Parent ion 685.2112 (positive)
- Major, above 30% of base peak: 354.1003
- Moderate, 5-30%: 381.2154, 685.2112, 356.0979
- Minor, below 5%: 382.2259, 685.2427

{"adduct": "[2M+Na]+", "neutral_mass": "331.1103", "formula": "C15H17N5O2S", "precursor_ion": "C30H34N10NaO4S2+", "instrument": "Bruker timsTOF Pro 2", "collision_energy": "20 eV", "ccs": "282.4"}
